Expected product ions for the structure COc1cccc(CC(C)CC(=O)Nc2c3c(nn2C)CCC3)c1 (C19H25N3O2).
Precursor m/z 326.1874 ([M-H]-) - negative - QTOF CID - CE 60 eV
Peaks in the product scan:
92.052:60;104.038:21;105.045:41;106.043:371;107.062:192;
108.057:108;120.056:23;121.064:643;132.056:57;133.066:371;
134.072:511;136.088:999
CCS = 182.8
